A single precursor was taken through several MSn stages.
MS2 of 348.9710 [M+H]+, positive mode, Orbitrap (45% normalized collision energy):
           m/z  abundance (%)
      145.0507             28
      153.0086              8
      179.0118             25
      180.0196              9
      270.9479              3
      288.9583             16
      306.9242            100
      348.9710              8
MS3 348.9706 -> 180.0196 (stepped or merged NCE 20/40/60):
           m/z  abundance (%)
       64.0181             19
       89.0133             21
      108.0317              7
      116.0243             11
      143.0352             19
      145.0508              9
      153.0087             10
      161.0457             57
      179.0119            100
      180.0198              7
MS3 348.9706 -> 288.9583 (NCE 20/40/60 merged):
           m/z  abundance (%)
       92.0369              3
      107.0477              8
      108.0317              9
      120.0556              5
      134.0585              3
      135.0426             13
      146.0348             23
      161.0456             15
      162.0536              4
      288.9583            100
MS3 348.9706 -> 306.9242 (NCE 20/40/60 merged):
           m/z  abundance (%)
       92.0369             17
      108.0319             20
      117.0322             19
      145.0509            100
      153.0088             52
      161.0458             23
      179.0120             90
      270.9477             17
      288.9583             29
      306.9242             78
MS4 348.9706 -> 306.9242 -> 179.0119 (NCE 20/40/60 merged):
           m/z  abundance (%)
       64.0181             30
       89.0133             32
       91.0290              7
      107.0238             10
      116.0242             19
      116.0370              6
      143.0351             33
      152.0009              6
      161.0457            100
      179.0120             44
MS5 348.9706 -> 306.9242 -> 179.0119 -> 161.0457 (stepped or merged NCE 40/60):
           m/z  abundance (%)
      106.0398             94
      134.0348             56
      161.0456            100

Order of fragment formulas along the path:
C10H11ClIN4+ -(C3H6I)-> C7H5ClN4+
C10H11ClIN4+ -(C3H6)-> C7H5ClIN4+ -(HI)-> C7H4ClN4+
What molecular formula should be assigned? C10H10ClIN4
Putative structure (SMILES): CC(C)n1cc(-c2ccnc(Cl)n2)c(I)n1
